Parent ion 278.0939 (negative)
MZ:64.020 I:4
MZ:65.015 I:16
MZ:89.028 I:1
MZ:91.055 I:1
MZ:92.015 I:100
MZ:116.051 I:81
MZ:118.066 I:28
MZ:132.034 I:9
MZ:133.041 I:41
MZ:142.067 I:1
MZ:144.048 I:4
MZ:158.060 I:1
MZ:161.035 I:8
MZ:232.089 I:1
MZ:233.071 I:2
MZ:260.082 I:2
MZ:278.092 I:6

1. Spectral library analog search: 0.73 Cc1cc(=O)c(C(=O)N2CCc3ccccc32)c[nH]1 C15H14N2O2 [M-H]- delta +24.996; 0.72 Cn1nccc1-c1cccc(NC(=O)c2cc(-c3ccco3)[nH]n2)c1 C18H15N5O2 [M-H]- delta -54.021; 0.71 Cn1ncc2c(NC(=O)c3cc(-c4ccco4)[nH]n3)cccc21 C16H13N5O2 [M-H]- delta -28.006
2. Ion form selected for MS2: [M-H]-
3. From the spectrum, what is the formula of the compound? C16H13N3O2
4. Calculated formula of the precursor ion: C16H12N3O2-
5. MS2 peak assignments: 133.041 C7H5N2O-; 118.066 C8H8N-; 116.051 C8H6N-
6. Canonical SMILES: O=C(c1cc(-c2ccco2)[nH]n1)N1CCc2ccccc21
7. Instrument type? Bruker timsTOF Pro 2
8. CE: 40 eV
9. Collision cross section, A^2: 167.2
